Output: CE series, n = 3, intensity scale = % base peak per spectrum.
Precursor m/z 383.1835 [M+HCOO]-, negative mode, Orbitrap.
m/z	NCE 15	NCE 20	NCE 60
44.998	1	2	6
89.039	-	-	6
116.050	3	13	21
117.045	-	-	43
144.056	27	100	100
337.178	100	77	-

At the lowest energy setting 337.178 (C18H21N6O-) is the base peak; at the highest, 144.056 (C8H6N3-) is.
1. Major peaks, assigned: 337.178 C18H21N6O-; 144.056 C8H6N3-; 117.045 C7H5N2-
2. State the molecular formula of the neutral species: C18H22N6O
3. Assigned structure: CC(C)c1cc(C(=O)NCCn2cc(-c3ccccc3)nn2)n(C)n1
